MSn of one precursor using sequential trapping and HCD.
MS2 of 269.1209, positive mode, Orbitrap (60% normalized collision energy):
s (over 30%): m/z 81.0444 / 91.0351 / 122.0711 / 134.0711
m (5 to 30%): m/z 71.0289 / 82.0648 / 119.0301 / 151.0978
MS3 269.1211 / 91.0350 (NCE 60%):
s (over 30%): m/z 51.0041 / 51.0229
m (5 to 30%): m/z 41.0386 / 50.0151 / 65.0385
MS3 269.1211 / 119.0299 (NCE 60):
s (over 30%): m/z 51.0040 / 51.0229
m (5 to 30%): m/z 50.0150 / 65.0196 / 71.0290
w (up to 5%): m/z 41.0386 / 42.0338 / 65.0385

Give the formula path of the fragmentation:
C12H15F2N4O+, minus C8H10N4O gives C4H5F2+
C12H15F2N4O+, minus C7H10N4 gives C5H5F2O+
{"adduct": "[M+H]+", "formula": "C12H14F2N4O", "name": "6-[(1S,2S)-2-(difluoromethyl)cyclopropanecarbonyl]-5H,6H,7H,8H-pyrido[4,3-d]pyrimidin-2-amine", "smiles": "N1(C(=O)C2CC2C(F)F)CCc2nc(N)ncc2C1"}
